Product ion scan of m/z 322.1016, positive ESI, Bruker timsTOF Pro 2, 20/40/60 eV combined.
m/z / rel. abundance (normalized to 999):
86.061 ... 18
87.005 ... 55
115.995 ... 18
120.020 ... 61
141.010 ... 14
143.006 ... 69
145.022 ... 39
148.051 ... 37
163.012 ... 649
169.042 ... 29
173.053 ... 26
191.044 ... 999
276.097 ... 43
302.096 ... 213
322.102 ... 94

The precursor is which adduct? [M+H]+. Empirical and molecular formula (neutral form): C12H14F3N3O4. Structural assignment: CCn1ncc(C(=O)N2CCOC(C(=O)O)C2)c1C(F)(F)F.
